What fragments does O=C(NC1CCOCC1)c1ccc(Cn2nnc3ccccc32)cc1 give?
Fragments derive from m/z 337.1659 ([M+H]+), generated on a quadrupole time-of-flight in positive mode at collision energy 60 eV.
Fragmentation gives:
intense: 152.0620,89.0397
moderate: 121.0309,179.0688,90.0483
